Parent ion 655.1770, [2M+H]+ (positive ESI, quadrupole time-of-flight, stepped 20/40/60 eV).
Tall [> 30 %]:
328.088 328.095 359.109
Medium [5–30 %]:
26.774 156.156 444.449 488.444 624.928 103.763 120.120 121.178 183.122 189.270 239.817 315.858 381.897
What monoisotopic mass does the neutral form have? 327.0853. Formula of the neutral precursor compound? C14H15F2N3O2S. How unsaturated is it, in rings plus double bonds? 8. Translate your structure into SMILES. Fc1cc(F)c(S(=O)(=O)NC2CC(C)n3ccnc32)cc1C.
